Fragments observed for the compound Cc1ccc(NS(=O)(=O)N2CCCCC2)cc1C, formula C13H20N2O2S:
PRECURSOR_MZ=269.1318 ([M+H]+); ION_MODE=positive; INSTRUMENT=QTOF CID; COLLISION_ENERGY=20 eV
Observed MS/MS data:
120.0813 100 C8H10N+
205.1701 8
84.0812 5 C5H10N+
93.0703 4 C7H9+
122.0948 3 C8H12N+
269.1320 3 C13H21N2O2S+
CCS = 159.3
